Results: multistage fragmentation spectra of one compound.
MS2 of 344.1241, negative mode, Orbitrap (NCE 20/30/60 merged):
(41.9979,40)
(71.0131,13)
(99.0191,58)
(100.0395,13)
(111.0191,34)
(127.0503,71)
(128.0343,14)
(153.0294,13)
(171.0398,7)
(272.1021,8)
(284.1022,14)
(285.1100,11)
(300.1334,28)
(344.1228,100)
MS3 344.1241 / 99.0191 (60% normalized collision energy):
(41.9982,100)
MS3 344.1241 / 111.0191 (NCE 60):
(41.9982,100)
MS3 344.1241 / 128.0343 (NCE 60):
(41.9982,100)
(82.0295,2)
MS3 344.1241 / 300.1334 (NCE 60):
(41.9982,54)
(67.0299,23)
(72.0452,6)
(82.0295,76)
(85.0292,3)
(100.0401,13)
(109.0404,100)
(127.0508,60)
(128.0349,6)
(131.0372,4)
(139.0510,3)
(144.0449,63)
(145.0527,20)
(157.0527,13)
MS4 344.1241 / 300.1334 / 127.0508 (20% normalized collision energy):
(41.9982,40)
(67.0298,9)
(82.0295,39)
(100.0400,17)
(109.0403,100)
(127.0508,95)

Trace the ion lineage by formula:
C17H18N3O5-, minus C14H15NO3 gives C3H3N2O2-
C17H18N3O5-, minus C13H15NO3 gives C4H3N2O2-
C17H18N3O5-, minus C12H12N2O2 gives C5H6NO3-
C17H18N3O5-, minus CO2 gives C16H18N3O3-, minus C11H11NO gives C5H7N2O2-
{"adduct": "[M-H]-", "formula": "C17H19N3O5", "class": "Organoheterocyclic compounds / Azolidines", "smiles": "COc1ccc2[nH]cc(CCN3C(=O)NC(CCC(=O)O)C3=O)c2c1"}
